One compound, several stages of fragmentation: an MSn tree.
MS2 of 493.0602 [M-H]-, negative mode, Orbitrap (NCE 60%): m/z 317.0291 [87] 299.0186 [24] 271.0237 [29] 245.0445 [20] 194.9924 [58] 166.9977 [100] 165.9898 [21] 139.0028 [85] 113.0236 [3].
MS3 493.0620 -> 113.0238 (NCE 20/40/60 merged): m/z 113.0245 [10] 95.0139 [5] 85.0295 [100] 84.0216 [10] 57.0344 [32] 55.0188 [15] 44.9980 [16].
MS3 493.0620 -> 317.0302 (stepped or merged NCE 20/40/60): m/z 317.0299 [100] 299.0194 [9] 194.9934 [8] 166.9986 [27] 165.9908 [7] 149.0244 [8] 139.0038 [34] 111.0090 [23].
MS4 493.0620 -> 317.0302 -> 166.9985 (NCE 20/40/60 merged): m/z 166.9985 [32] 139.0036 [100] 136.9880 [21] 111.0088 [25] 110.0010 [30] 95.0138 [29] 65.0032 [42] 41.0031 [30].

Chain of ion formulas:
C21H17O14- -(C16H12O11)-> C5H5O3-
C21H17O14- -(C6H8O6)-> C15H9O8-
Question: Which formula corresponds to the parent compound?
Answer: C21H18O14
Question: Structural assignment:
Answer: O=C(O)C1OC(Oc2c(O)cc(O)c3c(=O)c(O)c(-c4ccc(O)c(O)c4)oc23)C(O)C(O)C1O
Question: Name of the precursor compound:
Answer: Hibifolin
